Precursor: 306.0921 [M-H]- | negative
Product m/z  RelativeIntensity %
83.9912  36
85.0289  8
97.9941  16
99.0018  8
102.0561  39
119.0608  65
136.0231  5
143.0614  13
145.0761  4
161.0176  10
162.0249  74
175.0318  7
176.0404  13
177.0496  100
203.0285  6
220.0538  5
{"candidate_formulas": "C14H17N3O3S (+1.0 ppm), C9H20F3N3OS2 (-2.0 ppm), C11H15F2N3O5 (+4.6 ppm), C7H20ClFN5O3P (+5.7 ppm); 47 CHNOPSFCl formulas within 10 ppm", "formula": "C14H17N3O3S", "fragments": "177.0496 C9H9N2S-; 119.0608 C7H7N2-; 102.0561 C4H8NO2-", "name": "2-{[2,5-dimethyl-1-(1,3-thiazol-2-yl)-1H-pyrrol-3-yl]formamido}-2-methylpropanoic acid", "smiles": "Cc1cc(C(=O)NC(C)(C)C(=O)O)c(C)n1-c1nccs1", "instrument": "Bruker timsTOF Pro 2", "collision_energy": "40 eV", "ccs": "182.0"}
